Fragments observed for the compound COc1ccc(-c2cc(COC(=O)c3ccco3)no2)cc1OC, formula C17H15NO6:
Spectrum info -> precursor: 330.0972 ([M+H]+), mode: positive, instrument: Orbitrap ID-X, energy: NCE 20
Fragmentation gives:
strong (>30%): 95.013 [C5H3O2+] 190.086 [C11H12NO2+] 218.081 [C12H12NO3+] 330.097 [C17H16NO6+]
medium (5-30%): 175.063 [C10H9NO2+] 286.108 [C16H16NO4+]
weak (<5%): 81.033 [C5H5O+] 165.055 236.092 [C12H14NO4+]
